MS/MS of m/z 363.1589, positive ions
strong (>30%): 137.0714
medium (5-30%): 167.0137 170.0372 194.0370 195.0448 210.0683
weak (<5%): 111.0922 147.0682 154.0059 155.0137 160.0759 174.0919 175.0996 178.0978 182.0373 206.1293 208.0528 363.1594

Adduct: [M+H]+. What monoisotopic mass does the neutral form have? 362.1510. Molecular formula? C18H23ClN4O2. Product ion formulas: 210.0683 C11H13ClNO+; 194.0370 C10H9ClNO+; 170.0372 C8H9ClNO+; 154.0059 C7H5ClNO+; 137.0714 C7H9N2O+. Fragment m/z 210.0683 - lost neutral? C7H11N3O. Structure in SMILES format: n1(C)nc(CC)cc1C(=O)NC1CCN(c2cc(Cl)ccc2OC)C1. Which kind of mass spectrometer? Bruker timsTOF Pro 2. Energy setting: 40 eV. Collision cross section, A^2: 192.6.
